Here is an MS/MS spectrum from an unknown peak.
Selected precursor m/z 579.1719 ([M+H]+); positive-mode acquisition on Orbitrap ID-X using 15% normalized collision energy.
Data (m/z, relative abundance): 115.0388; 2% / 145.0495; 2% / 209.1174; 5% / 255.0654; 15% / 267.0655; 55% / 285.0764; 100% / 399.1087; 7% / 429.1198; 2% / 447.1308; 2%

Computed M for [M+H]+: 579.1719 - 1.0073 = 578.1646
Even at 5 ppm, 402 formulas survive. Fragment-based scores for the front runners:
C22H24F6N8O2S -0.2 ppm, 99%
C23H31N8O4PS2 -0.2 ppm, 100%
C28H34O9S2 +0.3 ppm, 100%
C28H26N4O10 -0.5 ppm, 100%
C27H30O14 +1.8 ppm, 100%
Equal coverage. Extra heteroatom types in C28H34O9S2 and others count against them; C27H30O14 stands (+1.8 ppm, RDBE 13).
My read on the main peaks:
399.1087 C21H19O8+, loss of a hexose (C6H12O6)
285.0764 C16H13O5+, loss of C11H18O9
267.0655 C16H11O4+, loss of C11H20O10
255.0654 C15H11O4+, loss of C12H20O10
Product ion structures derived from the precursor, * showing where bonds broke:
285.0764 *Oc1cc2c(c(OC)c1CO)C(=O)c1ccccc1C2=O
267.0655 *c1cc2c(c(OC)c1CO)C(=O)c1ccccc1C2=O
Class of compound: Anthracenes / Anthraquinones
Most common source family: Rubiaceae
Which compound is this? damnacanthol-3-O-beta-primeveroside, C27H30O14, SMILES COc1c(CO)c(OC2OC(COC3OCC(O)C(O)C3O)C(O)C(O)C2O)cc2c1C(=O)c1ccccc1C2=O.
